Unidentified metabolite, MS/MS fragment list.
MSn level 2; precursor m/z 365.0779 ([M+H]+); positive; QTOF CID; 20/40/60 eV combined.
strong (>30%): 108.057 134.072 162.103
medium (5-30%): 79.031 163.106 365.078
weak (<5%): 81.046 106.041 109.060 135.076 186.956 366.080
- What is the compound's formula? C16H18BrFN4
- Proposed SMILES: C1(NCc2cc(Br)ccc2F)CCN(c2ncccn2)CC1
- Name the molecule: N-[(5-bromo-2-fluorophenyl)methyl]-1-(pyrimidin-2-yl)piperidin-4-amine
